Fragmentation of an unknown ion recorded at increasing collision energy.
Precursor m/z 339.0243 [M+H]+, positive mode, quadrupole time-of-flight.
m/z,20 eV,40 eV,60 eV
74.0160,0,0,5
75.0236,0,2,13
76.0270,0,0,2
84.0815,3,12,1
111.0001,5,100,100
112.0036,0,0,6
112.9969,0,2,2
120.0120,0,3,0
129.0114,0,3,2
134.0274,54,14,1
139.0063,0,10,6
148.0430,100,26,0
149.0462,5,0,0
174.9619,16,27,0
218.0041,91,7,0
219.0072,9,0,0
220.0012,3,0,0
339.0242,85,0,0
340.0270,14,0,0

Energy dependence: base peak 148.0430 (C5H10NO2S+) at low CE -> 111.0001 (C6H4Cl+) at high CE.
Main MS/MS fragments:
218.0041 C8H9ClNO2S+, 174.9619 C6H4ClO2S+, 148.0430 C5H10NO2S+, 134.0274 C4H8NO2S+, 111.0001 C6H4Cl+, 84.0815 C5H10N+, 75.0236 C6H3+
Suggest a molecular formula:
C11H15ClN2O4S2
Canonical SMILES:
C(CNS(=O)(=O)c1cccc(Cl)c1)N1CCCS1(=O)=O
